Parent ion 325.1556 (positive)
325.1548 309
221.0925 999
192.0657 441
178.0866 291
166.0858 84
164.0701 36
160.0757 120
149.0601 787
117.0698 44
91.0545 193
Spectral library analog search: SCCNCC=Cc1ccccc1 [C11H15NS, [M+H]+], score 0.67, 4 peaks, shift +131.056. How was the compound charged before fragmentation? [M+H]+. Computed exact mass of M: 324.1474. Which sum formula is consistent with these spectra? C19H20N2O3. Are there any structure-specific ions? 91.0545 = benzyl/tropylium. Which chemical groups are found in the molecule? urea; benzene ring. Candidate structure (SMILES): O=C(NCCc1ccc2c(c1)OCO2)N1CCC1c1ccccc1. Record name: N-[2-(1,3-dioxaindan-5-yl)ethyl]-2-phenylazetidine-1-carboxamide. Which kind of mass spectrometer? Bruker timsTOF Pro 2. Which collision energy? 20 eV. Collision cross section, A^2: 172.6.
